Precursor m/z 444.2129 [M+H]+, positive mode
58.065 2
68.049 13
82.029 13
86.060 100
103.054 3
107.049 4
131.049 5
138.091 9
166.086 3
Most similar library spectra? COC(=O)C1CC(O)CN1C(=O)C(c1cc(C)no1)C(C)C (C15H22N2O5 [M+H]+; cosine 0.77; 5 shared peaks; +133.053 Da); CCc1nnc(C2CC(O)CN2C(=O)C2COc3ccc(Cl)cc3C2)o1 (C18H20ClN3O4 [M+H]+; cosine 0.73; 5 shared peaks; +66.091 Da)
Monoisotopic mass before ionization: 443.2056
Possible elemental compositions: C23H29N3O6 (0.0 ppm), C24H27F6N (+1.9 ppm), C18H30ClF4N5O (-4.2 ppm); 60 CHNOPSFCl formulas within 5 ppm
Formula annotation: C23H29N3O6
Q: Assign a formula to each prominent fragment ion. 86.060 C4H8NO+, 82.029 C4H4NO+, 68.049 C4H6N+
What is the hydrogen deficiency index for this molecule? 11
What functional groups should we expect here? carboxylic acid; amide; alcohol; benzene ring; pyrrolidine
Proposed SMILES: Cc1cc(C(C(=O)N2CC(O)CC2C(=O)NC(CC(=O)O)c2ccccc2)C(C)C)on1
Identified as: VHL Ligand 8
Which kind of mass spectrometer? Orbitrap ID-X
Energy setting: NCE 60
